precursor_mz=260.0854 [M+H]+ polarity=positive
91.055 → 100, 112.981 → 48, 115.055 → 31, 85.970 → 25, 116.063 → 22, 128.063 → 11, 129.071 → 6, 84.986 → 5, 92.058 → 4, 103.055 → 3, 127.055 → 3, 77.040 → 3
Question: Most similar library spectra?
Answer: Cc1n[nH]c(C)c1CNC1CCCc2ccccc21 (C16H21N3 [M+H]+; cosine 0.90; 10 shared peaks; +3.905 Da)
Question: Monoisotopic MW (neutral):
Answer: 259.0779
Question: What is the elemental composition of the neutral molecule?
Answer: C13H13N3OS
Question: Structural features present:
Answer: amide, benzene ring, pyrrolidine
Question: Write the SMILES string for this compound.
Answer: O=C(c1cnsn1)N1CCCC1c1ccccc1
Question: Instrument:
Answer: Bruker timsTOF Pro 2
Question: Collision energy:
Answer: 60 eV
Question: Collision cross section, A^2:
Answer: 151.7
